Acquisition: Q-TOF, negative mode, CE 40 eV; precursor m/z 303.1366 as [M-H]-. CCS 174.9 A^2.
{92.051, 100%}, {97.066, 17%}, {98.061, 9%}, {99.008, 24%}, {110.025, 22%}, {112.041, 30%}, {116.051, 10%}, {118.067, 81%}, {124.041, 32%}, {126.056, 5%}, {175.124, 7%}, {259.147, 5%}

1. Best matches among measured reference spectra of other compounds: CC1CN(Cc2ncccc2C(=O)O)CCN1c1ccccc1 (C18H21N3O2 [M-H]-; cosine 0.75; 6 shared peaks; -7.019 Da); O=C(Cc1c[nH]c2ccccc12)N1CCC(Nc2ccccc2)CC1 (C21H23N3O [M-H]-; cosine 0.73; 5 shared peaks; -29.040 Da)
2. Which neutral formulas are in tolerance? C15H25ClO4 (-0.9 ppm), C16H20N2O4 (+5.2 ppm), C11H18F2N6O2 (-6.8 ppm); 29 CHNOPSFCl formulas within 10 ppm
3. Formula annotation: C16H20N2O4
4. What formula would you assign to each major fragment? 124.041 C6H6NO2-, 118.067 C8H8N-, 116.051 C8H6N-, 112.041 C5H6NO2-, 110.025 C5H4NO2-, 99.008 C4H3O3-, 97.066 C6H9O-, 92.051 C6H6N-
5. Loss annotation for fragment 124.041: C10H13NO2
6. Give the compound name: 3-[methyl(2-oxo-1-phenylpiperidin-3-yl)carbamoyl]propanoic acid
7. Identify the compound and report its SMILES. CN(C(=O)CCC(=O)O)C1CCCN(c2ccccc2)C1=O
